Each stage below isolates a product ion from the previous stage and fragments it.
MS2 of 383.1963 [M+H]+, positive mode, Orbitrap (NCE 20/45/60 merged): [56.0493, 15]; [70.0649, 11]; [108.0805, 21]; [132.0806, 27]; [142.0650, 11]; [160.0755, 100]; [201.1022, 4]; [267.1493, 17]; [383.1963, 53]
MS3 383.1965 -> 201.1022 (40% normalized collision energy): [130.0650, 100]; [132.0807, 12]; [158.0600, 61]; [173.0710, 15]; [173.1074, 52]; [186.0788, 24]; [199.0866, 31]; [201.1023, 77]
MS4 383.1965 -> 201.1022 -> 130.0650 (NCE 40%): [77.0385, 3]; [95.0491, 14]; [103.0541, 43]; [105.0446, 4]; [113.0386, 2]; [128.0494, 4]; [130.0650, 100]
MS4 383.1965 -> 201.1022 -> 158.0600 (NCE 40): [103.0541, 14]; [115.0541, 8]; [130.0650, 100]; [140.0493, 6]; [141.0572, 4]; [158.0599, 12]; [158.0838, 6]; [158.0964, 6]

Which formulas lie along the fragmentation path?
C22H27N2O4+ -(C10H14O3)-> C12H13N2O+ -(C3H5NO)-> C9H8N+
C22H27N2O4+ -(C10H14O3)-> C12H13N2O+ -(C2H5N)-> C10H8NO+
formula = C22H26N2O4
np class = Alkaloids; Tryptophan alkaloids; Simple oxindole alkaloids
smiles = C=CC1CN2CCC3(C(=O)Nc4ccccc43)C2CC1C(=COC)C(=O)OC
reported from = Uncaria rhynchophylla, Uncaria sinensis, Mitragyna speciosa, among others
